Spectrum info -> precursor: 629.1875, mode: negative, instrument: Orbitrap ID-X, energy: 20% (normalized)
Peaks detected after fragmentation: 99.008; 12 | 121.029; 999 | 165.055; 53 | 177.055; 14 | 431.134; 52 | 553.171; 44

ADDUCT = [M+HCOO]-
FORMULA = C30H32O12
SMILES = CC12CC3(O)OC(O1)C1(COC(=O)c4ccccc4)C3CC21OC1OC(COC(=O)c2ccccc2)C(O)C(O)C1O
NAME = Benzoylpaeoniflorin
